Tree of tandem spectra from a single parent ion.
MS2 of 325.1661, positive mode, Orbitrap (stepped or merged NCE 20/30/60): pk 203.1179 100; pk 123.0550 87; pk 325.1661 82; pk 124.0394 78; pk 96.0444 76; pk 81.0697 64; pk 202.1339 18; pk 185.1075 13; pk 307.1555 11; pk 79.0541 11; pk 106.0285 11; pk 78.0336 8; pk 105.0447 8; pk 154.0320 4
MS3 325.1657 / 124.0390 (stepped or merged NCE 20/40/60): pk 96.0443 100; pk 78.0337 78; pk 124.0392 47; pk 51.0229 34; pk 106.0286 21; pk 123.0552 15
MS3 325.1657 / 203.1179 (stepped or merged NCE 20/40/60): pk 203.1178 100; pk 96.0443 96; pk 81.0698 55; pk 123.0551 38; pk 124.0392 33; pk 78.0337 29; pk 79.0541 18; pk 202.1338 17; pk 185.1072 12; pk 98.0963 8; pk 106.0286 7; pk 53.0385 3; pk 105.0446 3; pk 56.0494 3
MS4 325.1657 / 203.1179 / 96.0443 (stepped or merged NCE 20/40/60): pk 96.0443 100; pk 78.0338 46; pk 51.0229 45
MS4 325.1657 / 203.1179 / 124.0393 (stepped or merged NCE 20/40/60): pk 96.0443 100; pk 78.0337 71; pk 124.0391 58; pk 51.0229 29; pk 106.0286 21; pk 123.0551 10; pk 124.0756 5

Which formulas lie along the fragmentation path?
C18H21N4O2+, minus C6H6N2O gives C12H15N2O+, minus C7H9N gives C5H6NO+
1. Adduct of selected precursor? [M+H]+
2. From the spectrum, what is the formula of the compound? C18H20N4O2
3. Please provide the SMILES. O=C(NC1CCCCC1NC(=O)c1ccccn1)c1ccccn1
